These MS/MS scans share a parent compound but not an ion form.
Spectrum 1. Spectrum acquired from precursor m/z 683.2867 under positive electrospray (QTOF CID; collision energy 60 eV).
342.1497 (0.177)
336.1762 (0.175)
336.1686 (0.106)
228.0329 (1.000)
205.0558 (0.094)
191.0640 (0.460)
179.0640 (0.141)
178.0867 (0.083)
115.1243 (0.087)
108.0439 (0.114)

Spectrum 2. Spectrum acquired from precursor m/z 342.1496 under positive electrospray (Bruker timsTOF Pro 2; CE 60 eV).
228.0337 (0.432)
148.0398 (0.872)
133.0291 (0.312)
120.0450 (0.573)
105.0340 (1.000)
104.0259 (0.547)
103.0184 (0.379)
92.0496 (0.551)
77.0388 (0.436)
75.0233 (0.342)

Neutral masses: 341.1397 from 683.2867 as [2M+H]+, 341.1423 from 342.1496 as [M+H]+.
{"formula": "C15H23N3O4S", "fragments": "from the [M+H]+ precursor, 148.0398 C8H6NO2+; 120.0450 C7H6NO+; 105.0340 C7H5O+; 92.0496 C6H6N+; 77.0388 C6H5+", "smiles": "CNS(=O)(=O)c1cc(C(=O)N2CCN(C)CC2C)ccc1OC"}
